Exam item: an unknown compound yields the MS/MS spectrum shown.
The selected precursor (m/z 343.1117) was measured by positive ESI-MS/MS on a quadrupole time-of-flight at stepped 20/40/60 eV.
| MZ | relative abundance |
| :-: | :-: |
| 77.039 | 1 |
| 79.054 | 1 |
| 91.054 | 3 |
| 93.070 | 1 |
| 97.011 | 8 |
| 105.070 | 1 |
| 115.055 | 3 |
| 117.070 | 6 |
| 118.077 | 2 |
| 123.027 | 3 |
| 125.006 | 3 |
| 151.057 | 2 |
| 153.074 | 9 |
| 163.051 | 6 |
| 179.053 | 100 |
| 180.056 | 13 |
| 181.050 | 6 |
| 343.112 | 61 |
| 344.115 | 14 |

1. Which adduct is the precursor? [M+H]+
2. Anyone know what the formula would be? C18H18N2O3S
3. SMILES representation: O=C1COc2ccc(NC(=O)c3cc4c(s3)CCCCC4)cc2N1
